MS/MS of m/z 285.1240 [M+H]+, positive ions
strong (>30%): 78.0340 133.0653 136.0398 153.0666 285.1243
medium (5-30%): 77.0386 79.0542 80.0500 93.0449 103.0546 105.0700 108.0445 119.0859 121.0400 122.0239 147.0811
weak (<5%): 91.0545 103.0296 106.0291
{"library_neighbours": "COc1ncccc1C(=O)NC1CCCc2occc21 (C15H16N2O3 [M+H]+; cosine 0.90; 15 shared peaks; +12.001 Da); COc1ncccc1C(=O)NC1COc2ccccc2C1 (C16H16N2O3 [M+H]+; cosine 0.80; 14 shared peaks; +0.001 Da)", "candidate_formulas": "C10H22Cl2N4O (-1.2 ppm), C16H16N2O3 (+2.2 ppm), C11H22F2N2S2 (-8.9 ppm); 32 CHNOPSFCl formulas within 10 ppm", "formula": "C16H16N2O3", "rdbe": "10", "groups": "amide; methoxy; benzene ring; pyridine", "smiles": "COc1ncccc1C(=O)NC1CCOc2ccccc21", "instrument": "Bruker timsTOF Pro 2", "collision_energy": "stepped 20/40/60 eV", "ccs": "168.2"}
